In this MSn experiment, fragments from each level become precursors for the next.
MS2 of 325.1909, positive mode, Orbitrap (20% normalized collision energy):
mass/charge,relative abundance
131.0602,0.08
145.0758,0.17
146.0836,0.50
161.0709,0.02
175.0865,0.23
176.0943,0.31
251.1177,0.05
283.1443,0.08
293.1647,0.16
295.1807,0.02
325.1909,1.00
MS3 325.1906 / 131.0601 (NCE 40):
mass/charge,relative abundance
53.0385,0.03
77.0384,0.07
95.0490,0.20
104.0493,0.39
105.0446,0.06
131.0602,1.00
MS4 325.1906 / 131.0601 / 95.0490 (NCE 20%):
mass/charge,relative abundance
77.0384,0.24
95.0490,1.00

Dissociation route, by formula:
C20H25N2O2+, minus C12H18O2 gives C8H7N2+
ADDUCT: [M+H]+
FORMULA: C20H24N2O2
SMILES: COCn1c(COc2cc(C)ccc2C(C)C)nc2ccccc21
